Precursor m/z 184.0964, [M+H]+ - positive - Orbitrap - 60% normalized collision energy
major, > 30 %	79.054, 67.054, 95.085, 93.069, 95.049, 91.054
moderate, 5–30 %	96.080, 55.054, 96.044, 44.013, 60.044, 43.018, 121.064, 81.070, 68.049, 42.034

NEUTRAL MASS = 183.0895
PRECURSOR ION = C9H14NO3+
FRAGMENTS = 95.085 C7H11+; 95.049 C6H7O+; 93.069 C7H9+; 79.054 C6H7+; 67.054 C5H7+
FORMULA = C9H13NO3
RDBE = 4
GROUPS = carboxylic acid, lactam
SMILES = O=C1CC2CCC(C(=O)O)CC2N1
